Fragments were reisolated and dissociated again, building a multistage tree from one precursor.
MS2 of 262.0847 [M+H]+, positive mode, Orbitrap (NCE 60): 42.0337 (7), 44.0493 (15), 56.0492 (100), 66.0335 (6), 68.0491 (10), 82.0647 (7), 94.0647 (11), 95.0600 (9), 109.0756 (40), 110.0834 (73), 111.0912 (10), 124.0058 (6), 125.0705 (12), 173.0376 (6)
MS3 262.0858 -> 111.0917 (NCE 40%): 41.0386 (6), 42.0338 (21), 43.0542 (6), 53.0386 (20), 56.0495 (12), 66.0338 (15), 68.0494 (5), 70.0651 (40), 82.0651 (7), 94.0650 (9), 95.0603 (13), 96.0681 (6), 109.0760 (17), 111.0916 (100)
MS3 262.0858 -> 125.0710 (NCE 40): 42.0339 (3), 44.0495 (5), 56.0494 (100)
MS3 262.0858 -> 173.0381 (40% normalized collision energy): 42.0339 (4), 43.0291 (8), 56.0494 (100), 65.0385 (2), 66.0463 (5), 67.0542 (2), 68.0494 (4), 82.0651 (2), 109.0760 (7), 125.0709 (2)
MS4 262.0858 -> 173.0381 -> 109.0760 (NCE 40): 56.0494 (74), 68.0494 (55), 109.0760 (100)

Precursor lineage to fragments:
C9H16N3O4S+ -(C3H5NO4S)-> C6H11N2+
C9H16N3O4S+ -(C3H7NO2)-> C6H9N2O2S+ -(O2S)-> C6H9N2+
Question: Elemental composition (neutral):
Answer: C9H15N3O4S
Question: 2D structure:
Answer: Cc1nn(C)c(C)c1S(=O)(=O)N(C)CC(=O)O
